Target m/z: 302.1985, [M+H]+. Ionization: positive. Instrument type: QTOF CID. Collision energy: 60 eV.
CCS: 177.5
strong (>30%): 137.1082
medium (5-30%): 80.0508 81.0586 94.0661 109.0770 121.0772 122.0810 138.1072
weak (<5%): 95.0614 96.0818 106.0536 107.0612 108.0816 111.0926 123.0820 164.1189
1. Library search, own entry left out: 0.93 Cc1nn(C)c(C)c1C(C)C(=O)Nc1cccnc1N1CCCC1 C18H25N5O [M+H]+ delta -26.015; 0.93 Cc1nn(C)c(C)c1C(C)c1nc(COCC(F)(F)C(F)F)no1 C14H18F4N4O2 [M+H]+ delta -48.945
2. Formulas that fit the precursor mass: C8H25ClFN9 (+2.2 ppm), C14H28N3O2P (-2.3 ppm), C16H23N5O (+3.2 ppm), C11H23F4N5 (+7.5 ppm); 10 CHNOPSFCl formulas within 10 ppm
3. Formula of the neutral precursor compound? C16H23N5O
4. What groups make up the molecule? amide; pyridine; pyrazole
5. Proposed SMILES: Cc1nn(C)c(C)c1C(C)C(=O)Nc1ccc(N(C)C)cn1
